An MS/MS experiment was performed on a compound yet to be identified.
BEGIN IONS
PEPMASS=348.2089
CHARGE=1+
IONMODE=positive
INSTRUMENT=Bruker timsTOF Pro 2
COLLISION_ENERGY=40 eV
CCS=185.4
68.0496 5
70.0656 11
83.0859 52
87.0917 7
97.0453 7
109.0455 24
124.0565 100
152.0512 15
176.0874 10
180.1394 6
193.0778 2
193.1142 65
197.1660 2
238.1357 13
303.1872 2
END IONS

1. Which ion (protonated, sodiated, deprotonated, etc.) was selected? [M+H]+
2. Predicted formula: C19H26FN3O2
3. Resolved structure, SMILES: NC(=O)C(NC1CCN(C(=O)C2CCCCC2)C1)c1ccc(F)cc1
